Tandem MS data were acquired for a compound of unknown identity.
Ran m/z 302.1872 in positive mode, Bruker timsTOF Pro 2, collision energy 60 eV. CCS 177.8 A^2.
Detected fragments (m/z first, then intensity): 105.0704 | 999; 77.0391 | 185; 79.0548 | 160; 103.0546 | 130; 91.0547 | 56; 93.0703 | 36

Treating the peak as [M+H]+ leaves a neutral of 302.1872 - 1.0073 = 301.1799 Da.
Searched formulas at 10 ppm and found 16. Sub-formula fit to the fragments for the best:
C10H23N9S +0.7 ppm, 100%
C17H23N3O2 +3.0 ppm, 100%
C12H21F2N7 -9.1 ppm, 100%
Tie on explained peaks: C17H23N3O2 vs C10H23N9S. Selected C17H23N3O2 at +3.0 ppm, RDBE 8.
Diagnostic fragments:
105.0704 C8H9+, loss of C9H15N3O2
103.0546 C8H7+, loss of C9H17N3O2
93.0703 C7H9+, loss of C10H15N3O2
91.0547 C7H7+, loss of C10H17N3O2; benzyl/tropylium
79.0548 C6H7+, loss of C11H17N3O2
77.0391 C6H5+, loss of C11H19N3O2; phenyl
Substructures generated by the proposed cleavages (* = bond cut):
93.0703 *Cc1ccccc1*
91.0547 *Cc1ccccc1*
79.0548 *c1ccccc1*
77.0391 *c1ccccc1*
Structure: CC(C)c1ccccc1CN1CCC(c2n[nH]c(=O)o2)CC1 (C17H23N3O2).
